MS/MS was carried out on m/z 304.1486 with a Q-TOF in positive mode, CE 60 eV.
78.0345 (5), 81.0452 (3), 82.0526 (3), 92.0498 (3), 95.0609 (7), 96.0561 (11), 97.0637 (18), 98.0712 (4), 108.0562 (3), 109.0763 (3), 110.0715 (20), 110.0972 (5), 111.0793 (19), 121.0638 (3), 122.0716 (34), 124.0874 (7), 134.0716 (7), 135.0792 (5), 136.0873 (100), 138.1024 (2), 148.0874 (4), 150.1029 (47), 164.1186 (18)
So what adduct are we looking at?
[M+H]+
Monoisotopic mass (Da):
303.1405
Which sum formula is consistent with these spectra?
C16H21N3OS
Q: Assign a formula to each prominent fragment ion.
150.1029 C8H12N3+, 136.0873 C7H10N3+, 122.0716 C6H8N3+
Tentative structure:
COc1ccccc1SCc1nnc2n1CCCCCC2
